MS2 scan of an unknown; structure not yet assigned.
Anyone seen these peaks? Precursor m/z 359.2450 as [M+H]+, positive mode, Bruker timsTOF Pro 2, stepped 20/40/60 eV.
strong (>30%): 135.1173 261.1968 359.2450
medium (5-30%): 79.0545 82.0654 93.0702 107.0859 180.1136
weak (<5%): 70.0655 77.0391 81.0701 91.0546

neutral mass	358.2369
precursor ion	C20H31N4O2+
fragments	261.1968 C16H25N2O+, 180.1136 C9H14N3O+, 135.1173 C10H15+
diagnostic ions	70.0655 = pyrrolinium (proline/pyrrolidine immonium)
formula	C20H30N4O2
rdbe	8
groups	amide; tertiary amine; pyrrolidine
smiles	CCc1nc(C2CCCN2CC(=O)NC2C3CC4CC(C3)CC2C4)no1
